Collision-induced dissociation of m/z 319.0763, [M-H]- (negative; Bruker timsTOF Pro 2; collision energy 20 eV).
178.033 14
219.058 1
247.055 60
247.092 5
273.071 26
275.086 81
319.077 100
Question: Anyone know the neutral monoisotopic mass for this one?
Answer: 320.0831
Question: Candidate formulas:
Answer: C15H16N2O4S (+1.6 ppm), C11H20F3O3PS (+4.0 ppm), C15H19ClF2OS (+7.0 ppm); 78 CHNOPSFCl formulas within 10 ppm
Question: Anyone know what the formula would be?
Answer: C15H16N2O4S
Question: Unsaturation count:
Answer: 9
Question: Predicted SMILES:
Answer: C1(=O)CCSc2ccc(C(=O)N3CCCC3C(=O)O)cc2N1
